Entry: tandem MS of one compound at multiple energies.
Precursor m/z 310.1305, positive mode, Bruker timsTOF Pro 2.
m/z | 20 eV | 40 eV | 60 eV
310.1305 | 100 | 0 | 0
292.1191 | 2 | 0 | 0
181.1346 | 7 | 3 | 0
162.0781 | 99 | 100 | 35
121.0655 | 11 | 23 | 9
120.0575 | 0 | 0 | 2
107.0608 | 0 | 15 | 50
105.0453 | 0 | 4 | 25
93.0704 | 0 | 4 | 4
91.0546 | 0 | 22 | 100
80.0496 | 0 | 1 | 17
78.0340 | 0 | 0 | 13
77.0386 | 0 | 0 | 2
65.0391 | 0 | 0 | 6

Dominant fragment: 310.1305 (C16H16N5O2+) at low energy, 91.0546 (C7H7+) at high energy.
ADDUCT	[M+H]+
FRAGMENTS	162.0781 C7H8N5+, 121.0655 C8H9O+, 91.0546 C7H7+, 80.0496 C5H6N+, 78.0340 C5H4N+
FORMULA	C16H15N5O2
SMILES	COc1ccccc1CC(=O)Nc1nnc(-c2ccccn2)[nH]1
